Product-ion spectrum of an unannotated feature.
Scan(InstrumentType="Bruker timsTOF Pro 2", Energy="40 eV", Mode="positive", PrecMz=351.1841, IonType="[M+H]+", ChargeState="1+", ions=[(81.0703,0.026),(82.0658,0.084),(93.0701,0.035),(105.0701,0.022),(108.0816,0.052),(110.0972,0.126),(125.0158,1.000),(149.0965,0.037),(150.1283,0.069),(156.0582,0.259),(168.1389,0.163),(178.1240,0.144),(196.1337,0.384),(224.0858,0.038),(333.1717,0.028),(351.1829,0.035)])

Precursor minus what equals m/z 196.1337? C8H10ClN. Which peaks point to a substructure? 125.0158 = chlorobenzyl. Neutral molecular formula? C19H27ClN2O2. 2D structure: CN(Cc1ccccc1Cl)C(=O)C1CCOC1CC1CCNCC1.
